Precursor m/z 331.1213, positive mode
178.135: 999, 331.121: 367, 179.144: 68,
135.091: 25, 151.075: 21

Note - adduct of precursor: [M+H-NH3]+. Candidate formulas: C16H21N5O2S (-2.9 ppm), C16H18F5N3 (-4.4 ppm), C11H21N7O4S (+8.6 ppm); 63 CHNOPSFCl formulas within 10 ppm. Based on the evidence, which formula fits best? C16H21N5O2S. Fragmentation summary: 178.135 C10H16N3+. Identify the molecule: 2-{2-[4-(1-methyl-1H-pyrazol-4-yl)piperidin-1-yl]acetamido}thiophene-3-carboxamide. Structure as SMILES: Cn1cc(C2CCN(CC(=O)Nc3sccc3C(N)=O)CC2)cn1. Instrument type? Bruker timsTOF Pro 2. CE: 20 eV. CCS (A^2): 182.4.
